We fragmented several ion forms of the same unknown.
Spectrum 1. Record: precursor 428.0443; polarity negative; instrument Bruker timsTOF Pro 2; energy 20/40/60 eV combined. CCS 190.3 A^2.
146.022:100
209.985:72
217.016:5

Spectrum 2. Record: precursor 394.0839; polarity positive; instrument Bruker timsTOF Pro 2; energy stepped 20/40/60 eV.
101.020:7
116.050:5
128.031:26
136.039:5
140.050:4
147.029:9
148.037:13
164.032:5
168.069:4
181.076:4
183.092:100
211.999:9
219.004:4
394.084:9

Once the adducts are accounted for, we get 393.0749 from 428.0443 as [M+Cl]-, 393.0766 from 394.0839 as [M+H]+.
{"formula": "C18H14F3N3O2S", "fragments": "from the [M+Cl]- precursor, 209.985 C6H3F3NO2S-, 146.022 C6H3F3N-", "smiles": "C1CC(c2ccc(C#N)cc2)=CCN1S(=O)(=O)c1cccnc1C(F)(F)F", "name": "4-(1-{[2-(trifluoromethyl)pyridin-3-yl]sulfonyl}-1,2,3,6-tetrahydropyridin-4-yl)benzonitrile"}
